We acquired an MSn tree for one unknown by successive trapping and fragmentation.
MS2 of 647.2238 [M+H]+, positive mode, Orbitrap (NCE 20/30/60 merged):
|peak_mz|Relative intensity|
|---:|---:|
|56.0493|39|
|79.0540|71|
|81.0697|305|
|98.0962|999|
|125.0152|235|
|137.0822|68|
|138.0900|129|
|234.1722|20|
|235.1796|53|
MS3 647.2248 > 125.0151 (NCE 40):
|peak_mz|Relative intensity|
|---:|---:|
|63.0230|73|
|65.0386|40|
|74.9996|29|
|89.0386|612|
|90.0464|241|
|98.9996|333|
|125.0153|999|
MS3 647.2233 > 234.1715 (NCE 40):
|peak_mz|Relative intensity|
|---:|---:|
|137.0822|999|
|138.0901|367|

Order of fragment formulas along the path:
C30H40ClN6O4S2+ -(C23H34N6O4S2)-> C7H6Cl+
C30H40ClN6O4S2+ -(C18H20ClNO4S2)-> C12H20N5+
Formula	C30H39ClN6O4S2
Smiles	CNc1nccc(CN(C2CCC(N)CC2)S(=O)(=O)c2ccc(S(=O)(=O)N(Cc3ccc(Cl)cc3)C3CCCC3)cc2)n1
Name	Deltasonamide 2
